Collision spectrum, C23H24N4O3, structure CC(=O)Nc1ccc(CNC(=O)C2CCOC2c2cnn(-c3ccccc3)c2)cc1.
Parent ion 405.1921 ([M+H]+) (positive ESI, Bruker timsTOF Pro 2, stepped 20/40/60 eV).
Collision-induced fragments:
| m/z | rel. int. |
|---|---|
| 77.0387 | 4 |
| 94.0652 | 4 |
| 104.0500 | 4 |
| 106.0655 | 100 |
| 145.0768 | 4 |
| 148.0764 | 45 |
| 157.0780 | 2 |
| 163.0873 | 4 |
| 170.0971 | 3 |
| 191.0824 | 16 |
| 197.1079 | 6 |
| 215.1186 | 43 |
| 261.1241 | 4 |
| 405.1931 | 39 |
CCS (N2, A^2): 192.2
